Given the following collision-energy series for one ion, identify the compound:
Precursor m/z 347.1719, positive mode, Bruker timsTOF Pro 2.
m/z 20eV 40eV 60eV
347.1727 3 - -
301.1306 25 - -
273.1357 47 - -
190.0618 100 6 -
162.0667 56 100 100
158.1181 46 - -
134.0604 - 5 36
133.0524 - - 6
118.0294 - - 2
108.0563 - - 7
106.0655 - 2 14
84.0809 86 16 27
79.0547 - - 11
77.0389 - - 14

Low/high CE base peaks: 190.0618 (C9H8N3O2+) / 162.0667 (C8H8N3O+).
Which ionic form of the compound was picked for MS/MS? [M+H]+. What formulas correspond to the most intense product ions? 301.1306 C15H17N4O3+, 273.1357 C14H17N4O2+, 190.0618 C9H8N3O2+, 162.0667 C8H8N3O+, 158.1181 C8H16NO2+, 134.0604 C8H8NO+, 106.0655 C7H8N+, 84.0809 C5H10N+. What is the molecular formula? C17H22N4O4. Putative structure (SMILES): CCOC(=O)C1(NC(=O)Cc2c(C)[nH]c3ccnn3c2=O)CCCC1.
